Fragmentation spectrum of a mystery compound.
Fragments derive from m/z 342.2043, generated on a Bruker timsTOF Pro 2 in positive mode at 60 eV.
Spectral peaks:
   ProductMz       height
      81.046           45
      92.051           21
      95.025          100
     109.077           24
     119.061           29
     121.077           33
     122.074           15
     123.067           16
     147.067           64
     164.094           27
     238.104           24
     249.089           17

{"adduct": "[M+H]+", "formula": "C17H23N7O", "groups": "pyrazole, pyrimidine", "smiles": "Cc1nc(NC2CCOC2c2ccnn2C(C)C)c2cnn(C)c2n1"}
